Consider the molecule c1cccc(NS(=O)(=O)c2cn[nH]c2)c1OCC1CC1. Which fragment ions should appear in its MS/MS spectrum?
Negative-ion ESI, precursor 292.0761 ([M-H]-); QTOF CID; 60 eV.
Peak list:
66.023:925 67.031:498 82.017:999 129.984:881
Ion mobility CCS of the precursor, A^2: 159.7
